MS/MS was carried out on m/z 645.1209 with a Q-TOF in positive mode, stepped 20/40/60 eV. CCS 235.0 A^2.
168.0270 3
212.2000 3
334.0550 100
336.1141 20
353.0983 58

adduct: [2M+Na]+
formula: C13H14ClN3O4
smiles: Cc1nnc(C2CN(C(=O)c3ccoc3Cl)CC(C)O2)o1
